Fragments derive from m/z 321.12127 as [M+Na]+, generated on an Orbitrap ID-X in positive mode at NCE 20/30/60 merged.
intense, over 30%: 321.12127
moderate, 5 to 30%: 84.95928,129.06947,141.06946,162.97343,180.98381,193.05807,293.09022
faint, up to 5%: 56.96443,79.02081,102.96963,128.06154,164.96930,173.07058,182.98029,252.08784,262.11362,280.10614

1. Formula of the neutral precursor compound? C17H18N2O3
2. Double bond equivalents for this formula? 10
